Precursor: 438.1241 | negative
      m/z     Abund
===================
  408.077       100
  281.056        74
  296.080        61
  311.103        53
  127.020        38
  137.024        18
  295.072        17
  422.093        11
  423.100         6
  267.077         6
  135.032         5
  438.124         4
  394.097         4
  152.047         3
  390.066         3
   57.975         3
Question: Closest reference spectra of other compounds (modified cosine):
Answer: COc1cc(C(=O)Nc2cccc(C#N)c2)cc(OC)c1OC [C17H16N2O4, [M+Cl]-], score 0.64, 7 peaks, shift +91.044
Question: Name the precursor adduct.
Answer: [M-H]-
Question: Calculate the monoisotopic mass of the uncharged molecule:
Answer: 439.1314
Question: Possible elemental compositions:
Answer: C21H21N5O4S (-0.1 ppm), C10H21ClF3N9O5 (+1.7 ppm), C18H27F2NO5S2 (+3.4 ppm); 117 CHNOPSFCl formulas within 5 ppm
Question: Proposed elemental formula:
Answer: C21H21N5O4S
Question: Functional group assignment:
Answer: amide, methoxy, benzene ring
Question: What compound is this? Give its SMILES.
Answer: CCc1nnc2sc(-c3ccc(NC(=O)c4cc(OC)c(OC)c(OC)c4)cc3)nn12
Question: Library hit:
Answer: N-[4-(3-ethyl[1,2,4]triazolo[3,4-b][1,3,4]thiadiazol-6-yl)phenyl]-3,4,5-trimethoxybenzamide
Question: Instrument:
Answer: Orbitrap ID-X
Question: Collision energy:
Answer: NCE 45%
